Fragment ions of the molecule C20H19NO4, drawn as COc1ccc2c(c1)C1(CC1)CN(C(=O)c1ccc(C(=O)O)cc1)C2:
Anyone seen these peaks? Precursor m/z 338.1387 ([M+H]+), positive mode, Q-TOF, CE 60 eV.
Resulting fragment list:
121.0286:100[C7H5O2+] 149.0237:50[C8H5O3+] 115.0548:30[C9H7+] 65.0392:26[C5H5+] 93.0338:24[C6H5O+] 158.0729:13[C11H10O+] 103.0181:13[C7H3O+] 129.0700:10[C10H9+]
CCS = 185.7
